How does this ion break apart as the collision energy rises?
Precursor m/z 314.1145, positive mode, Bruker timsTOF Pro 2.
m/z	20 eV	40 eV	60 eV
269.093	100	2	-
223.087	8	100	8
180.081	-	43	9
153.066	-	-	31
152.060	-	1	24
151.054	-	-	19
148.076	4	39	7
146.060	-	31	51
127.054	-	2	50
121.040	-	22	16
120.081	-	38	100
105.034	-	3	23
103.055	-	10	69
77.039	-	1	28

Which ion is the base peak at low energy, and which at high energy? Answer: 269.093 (C15H13N2O3+) and 120.081 (C8H10N+), respectively.
ADDUCT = [M+H]+
FRAGMENTS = 269.093 C15H13N2O3+; 223.087 C14H11N2O+; 148.076 C9H10NO+; 146.060 C9H8NO+; 121.040 C6H5N2O+; 120.081 C8H10N+; 103.055 C8H7+; 77.039 C6H5+
FORMULA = C16H15N3O4
NAME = 5-[(1-carbamoyl-1-phenylethyl)carbamoyl]pyridine-2-carboxylic acid
SMILES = CC(NC(=O)c1ccc(C(=O)O)nc1)(C(N)=O)c1ccccc1
